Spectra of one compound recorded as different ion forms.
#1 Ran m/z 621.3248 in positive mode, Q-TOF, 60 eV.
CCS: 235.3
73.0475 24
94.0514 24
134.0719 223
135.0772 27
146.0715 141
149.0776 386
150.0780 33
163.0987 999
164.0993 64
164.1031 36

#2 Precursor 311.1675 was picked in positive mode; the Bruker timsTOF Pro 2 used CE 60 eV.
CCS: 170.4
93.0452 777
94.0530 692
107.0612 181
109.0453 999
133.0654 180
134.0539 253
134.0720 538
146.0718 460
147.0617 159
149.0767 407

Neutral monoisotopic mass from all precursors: 310.1588 from 621.3248 as [2M+H]+; 310.1602 from 311.1675 as [M+H]+.
Assigned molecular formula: C18H19FN4
Peak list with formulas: from the [M+H]+ precursor, 149.0767 C10H10F+, 146.0718 C8H8N3+, 134.0720 C7H8N3+, 134.0539 C9H7F+, 109.0453 C7H6F+
Assigned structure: Fc1ccc2c(c1)CCCC2NCCc1nnc2ccccn12
Known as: 6-fluoro-N-(2-{[1,2,4]triazolo[4,3-a]pyridin-3-yl}ethyl)-1,2,3,4-tetrahydronaphthalen-1-amine
